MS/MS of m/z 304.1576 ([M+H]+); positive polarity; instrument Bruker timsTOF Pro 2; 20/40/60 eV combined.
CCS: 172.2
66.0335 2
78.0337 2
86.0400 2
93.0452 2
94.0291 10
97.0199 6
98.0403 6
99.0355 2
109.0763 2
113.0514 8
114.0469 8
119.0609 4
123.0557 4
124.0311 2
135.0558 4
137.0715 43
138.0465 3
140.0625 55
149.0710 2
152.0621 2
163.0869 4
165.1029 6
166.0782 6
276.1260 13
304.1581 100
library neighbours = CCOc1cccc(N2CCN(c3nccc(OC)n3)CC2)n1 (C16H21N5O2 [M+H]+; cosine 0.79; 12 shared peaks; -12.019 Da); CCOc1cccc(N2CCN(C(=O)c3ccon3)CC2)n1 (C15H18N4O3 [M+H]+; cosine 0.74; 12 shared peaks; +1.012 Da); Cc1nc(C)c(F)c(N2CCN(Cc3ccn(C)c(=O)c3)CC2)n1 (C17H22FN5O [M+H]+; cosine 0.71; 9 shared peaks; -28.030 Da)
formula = C15H18FN5O
fragments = 276.1260 C13H15FN5O+; 166.0782 C8H9FN3+; 165.1029 C9H13N2O+; 140.0625 C6H7FN3+; 137.0715 C7H9N2O+; 114.0469 C4H5FN3+; 97.0199 C4H2FN2+; 94.0291 C5H4NO+
neutral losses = C2H4 (ethylene) to 276.1260
smiles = CCOc1cccc(N2CCN(c3ncc(F)cn3)CC2)n1
name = 2-[4-(6-ethoxypyridin-2-yl)piperazin-1-yl]-5-fluoropyrimidine
